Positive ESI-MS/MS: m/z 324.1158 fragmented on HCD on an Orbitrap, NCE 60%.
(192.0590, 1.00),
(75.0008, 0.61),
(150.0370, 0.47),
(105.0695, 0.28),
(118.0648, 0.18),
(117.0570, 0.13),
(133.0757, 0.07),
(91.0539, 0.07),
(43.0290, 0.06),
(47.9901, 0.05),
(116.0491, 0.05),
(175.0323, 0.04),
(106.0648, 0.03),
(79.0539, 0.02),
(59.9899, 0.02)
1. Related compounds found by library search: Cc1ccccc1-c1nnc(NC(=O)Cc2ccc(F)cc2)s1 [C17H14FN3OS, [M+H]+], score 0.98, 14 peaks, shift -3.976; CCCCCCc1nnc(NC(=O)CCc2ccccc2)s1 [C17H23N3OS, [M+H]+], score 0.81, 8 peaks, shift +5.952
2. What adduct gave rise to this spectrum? [M+H]+
3. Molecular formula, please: C18H17N3OS
4. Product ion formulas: 192.0590 C9H10N3S+, 175.0323 C9H7N2S+, 118.0648 C8H8N+, 105.0695 C8H9+, 91.0539 C7H7+
5. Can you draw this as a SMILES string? Cc1ccccc1-c1nnc(NC(=O)CCc2ccccc2)s1
